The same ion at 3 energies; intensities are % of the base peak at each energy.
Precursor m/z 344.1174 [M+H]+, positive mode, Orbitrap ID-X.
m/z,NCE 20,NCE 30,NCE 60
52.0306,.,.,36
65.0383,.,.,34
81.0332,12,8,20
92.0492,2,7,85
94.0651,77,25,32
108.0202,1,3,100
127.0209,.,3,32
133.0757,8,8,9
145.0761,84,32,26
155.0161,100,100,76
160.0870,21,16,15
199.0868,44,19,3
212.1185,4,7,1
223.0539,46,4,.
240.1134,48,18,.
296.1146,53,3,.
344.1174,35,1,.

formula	C16H17N5O2S
smiles	c1cc(Cn2nnc(NC(=O)c3ccc(CSC)o3)c2C)ccn1
